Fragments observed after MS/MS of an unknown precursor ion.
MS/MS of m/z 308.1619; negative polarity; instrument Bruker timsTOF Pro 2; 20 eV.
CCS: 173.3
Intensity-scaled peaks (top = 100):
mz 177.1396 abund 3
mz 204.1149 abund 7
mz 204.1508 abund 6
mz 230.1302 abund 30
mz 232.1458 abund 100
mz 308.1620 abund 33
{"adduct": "[M-H]-", "neutral_mass": "309.1689", "precursor_ion": "C15H22N3O4-", "fragments": "232.1458 C13H18N3O-, 230.1302 C13H16N3O-, 204.1149 C11H14N3O-", "formula": "C15H23N3O4", "rdbe": "6", "groups": "carboxylic acid; amide; methoxy; pyrrolidine; pyrazole", "smiles": "COCC1(C(=O)O)CCCN1C(=O)c1cn(C)nc1C(C)C"}
